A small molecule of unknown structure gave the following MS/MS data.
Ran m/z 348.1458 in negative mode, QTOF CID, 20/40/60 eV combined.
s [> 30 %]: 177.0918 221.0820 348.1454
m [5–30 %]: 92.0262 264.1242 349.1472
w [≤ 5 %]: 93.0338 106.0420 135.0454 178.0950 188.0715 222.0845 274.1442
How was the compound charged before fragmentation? [M-H]-
Calc. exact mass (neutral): 349.1525
Formula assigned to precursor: C18H22NO6-
What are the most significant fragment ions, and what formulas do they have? 264.1242 C14H18NO4-, 221.0820 C12H13O4-, 177.0918 C11H13O2-, 93.0338 C6H5O-, 92.0262 C6H4O-
m/z 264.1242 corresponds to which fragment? C14H18NO4-
Precursor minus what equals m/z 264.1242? C4H4O2
What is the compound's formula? C18H23NO6
Unsaturation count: 8
What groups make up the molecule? carboxylic acid, amide, benzene ring, morpholine
Connectivity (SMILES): O=C(O)CC1CN(C(=O)c2cccc(OCC3CCCO3)c2)CCO1
